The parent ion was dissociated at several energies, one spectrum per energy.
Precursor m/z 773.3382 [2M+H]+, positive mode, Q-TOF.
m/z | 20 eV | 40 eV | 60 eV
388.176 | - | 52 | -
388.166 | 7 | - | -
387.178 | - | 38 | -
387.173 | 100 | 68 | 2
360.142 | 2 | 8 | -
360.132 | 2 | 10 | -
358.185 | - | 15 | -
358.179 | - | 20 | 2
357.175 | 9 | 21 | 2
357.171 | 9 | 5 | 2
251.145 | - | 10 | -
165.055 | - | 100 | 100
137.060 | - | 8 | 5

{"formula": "C21H23FN2O4", "smiles": "COc1cc(OC)cc(C(=O)N2CCN(C(=O)Cc3cccc(F)c3)CC2)c1"}
